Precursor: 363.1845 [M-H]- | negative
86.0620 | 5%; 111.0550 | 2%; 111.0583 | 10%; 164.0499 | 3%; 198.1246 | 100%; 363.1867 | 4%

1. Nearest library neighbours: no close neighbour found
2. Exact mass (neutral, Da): 364.1911
3. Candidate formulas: C19H29N2O3P (+0.5 ppm), C18H25FN4O3 (+1.9 ppm), C13H26ClFN8O (+4.3 ppm), C18H25F5N2 (-5.5 ppm), C15H29FN4O3S (-7.3 ppm); 48 CHNOPSFCl formulas within 10 ppm
4. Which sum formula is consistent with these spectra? C18H25FN4O3
5. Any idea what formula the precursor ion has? C18H24FN4O3-
6. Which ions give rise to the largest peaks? 198.1246 C9H16N3O2-, 86.0620 C4H8NO-
7. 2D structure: Cc1ccc(CNC(=O)N2CCN(C(=O)N3CCOCC3)CC2)cc1F
8. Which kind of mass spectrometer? Bruker timsTOF Pro 2
9. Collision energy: 20/40 eV combined
10. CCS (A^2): 197.8
